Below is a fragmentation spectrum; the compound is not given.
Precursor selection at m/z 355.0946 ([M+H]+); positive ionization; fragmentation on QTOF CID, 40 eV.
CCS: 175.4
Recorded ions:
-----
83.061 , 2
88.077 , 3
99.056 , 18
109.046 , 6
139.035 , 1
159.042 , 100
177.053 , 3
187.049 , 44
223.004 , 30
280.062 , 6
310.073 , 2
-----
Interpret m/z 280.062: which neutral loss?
C2H5NO2
Formula:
C13H17F3N2O4S
Suggested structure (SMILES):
O=C(N)CN(CCOC)S(=O)(=O)c1ccc(C)c(C(F)(F)F)c1
